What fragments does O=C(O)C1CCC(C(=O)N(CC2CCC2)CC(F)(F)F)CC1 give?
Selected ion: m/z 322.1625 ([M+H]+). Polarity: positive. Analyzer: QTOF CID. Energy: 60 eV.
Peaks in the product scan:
81.071 = 100
79.055 = 58
106.011 = 23
77.040 = 19
162.053 = 19
91.055 = 16
108.026 = 10
110.022 = 9
